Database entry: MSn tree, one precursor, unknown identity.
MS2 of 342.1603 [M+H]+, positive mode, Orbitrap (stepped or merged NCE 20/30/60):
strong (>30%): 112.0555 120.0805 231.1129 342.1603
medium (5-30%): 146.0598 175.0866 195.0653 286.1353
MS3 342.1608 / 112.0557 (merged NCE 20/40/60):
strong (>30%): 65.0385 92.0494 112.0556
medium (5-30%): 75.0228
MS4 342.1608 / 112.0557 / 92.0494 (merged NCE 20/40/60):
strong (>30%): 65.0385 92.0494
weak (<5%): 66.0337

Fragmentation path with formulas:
C19H21FN3O2+, minus C13H14N2O2 gives C6H7FN+, minus FH gives C6H6N+
Neutral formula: C19H20FN3O2
Propose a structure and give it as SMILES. c1(NC(=O)Nc2ccccc2F)ccc2c(c1)CN(C(=O)CC)CC2
